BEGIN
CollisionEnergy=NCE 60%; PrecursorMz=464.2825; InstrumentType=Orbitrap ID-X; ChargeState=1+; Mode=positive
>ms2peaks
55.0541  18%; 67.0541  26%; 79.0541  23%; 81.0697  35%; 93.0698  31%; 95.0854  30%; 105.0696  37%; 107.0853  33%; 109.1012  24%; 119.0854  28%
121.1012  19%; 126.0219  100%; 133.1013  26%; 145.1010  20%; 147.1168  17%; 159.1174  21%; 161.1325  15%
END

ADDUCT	[M+H-2H2O]+
FORMULA	C26H45NO6S
CLASS	Steroids and steroid derivatives / Bile acids, alcohols and derivatives
SMILES	C12(C)C(O)CC3C(CCC4CC(O)CCC43C)C1CCC2C(C)CCC(=O)NCCS(=O)(=O)O
NAME	Taurodeoxycholic acid
